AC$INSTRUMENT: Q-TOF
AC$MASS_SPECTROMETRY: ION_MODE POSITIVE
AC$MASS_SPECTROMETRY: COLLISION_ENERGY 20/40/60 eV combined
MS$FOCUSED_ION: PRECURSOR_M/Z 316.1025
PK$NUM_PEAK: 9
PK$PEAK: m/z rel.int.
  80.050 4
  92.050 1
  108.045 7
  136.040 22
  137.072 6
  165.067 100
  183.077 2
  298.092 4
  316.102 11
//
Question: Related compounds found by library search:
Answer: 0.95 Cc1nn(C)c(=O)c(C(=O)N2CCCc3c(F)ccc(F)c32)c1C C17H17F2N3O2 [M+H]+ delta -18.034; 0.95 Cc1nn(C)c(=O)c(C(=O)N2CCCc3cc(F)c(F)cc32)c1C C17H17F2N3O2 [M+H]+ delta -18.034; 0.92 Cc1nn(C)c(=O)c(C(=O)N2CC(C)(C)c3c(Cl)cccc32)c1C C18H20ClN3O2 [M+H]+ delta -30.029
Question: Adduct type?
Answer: [M+H]+
Question: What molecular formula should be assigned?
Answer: C12H12F3N5O2
Question: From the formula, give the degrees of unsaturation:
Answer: 8
Question: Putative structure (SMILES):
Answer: Cc1nn(C)c(=O)c(C(=O)Nc2cc(C(F)(F)F)n[nH]2)c1C
